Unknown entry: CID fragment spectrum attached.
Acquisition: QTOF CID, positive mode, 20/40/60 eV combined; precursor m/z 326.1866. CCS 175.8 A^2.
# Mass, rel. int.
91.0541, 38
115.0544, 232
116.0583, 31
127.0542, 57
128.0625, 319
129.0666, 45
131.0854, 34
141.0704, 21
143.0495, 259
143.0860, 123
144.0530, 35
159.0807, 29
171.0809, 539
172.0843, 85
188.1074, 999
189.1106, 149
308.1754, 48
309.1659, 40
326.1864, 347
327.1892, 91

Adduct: [M+H]+
Formula: C19H23N3O2
Smiles: CN(Cc1cccc(=O)[nH]1)C(=O)c1ccc2c(c1)C(CN)CCC2
